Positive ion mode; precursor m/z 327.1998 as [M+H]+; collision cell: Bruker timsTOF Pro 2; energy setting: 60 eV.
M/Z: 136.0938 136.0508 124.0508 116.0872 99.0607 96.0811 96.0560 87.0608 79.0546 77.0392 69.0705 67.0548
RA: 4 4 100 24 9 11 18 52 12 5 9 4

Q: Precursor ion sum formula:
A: C16H25F2N4O+
Q: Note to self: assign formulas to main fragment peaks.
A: 124.0508 C5H6N3O+, 116.0872 C6H11FN+, 99.0607 C6H8F+, 96.0811 C6H10N+, 96.0560 C4H6N3+, 87.0608 C5H8F+, 79.0546 C6H7+, 69.0705 C5H9+
Q: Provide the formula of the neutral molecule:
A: C16H24F2N4O
Q: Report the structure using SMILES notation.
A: Cc1cc(NC(=O)N2CCCC(F)(F)CC2)nn1C(C)C1CC1
